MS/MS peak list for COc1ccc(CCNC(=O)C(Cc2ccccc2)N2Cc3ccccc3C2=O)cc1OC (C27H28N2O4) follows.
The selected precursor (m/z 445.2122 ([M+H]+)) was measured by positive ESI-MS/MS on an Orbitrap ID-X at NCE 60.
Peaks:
strong (>30%): 236.107
medium (5-30%): 91.054 103.054 105.069 130.065 134.060 158.060 218.097
weak (<5%): 119.049 191.085 219.081
